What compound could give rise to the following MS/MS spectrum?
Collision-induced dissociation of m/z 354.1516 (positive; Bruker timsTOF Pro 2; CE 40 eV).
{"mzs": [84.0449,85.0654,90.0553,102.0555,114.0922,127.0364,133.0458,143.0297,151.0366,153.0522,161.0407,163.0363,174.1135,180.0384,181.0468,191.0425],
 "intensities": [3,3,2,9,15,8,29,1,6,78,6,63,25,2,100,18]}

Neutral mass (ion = [M+H]+): 354.1516 - 1.0073 = 353.1443 Da.
Against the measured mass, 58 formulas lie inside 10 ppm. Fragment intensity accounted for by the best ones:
C13H19N7O5 -1.3 ppm, 90%
C18H21F2NO4 +1.3 ppm, 94%
C12H23N3O9 +2.5 ppm, 91%
C16H18F3N5O -5.7 ppm, 93%
C11H24N5O6P -5.9 ppm, 91%
The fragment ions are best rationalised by C18H21F2NO4 (delta +1.3 ppm, RDBE 8).
Here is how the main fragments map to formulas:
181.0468 C10H7F2O+, loss of C8H15NO3
174.1135 C8H16NO3+, loss of C10H6F2O
163.0363 C10H5F2+, loss of C8H17NO4
153.0522 C9H7F2+, loss of C9H15NO4
114.0922 C6H12NO+, loss of C12H10F2O3
Substructure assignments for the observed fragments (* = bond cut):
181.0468 *C(=O)C1CC1c1ccc(F)c(F)c1
174.1135 *N(CCC(=O)O)C1CCOCC1
153.0522 *C1CC1c1ccc(F)c(F)c1
114.0922 *CN(*)C1CCOCC1
Structure: O=C(O)CCN(C(=O)C1CC1c1ccc(F)c(F)c1)C1CCOCC1 (C18H21F2NO4).
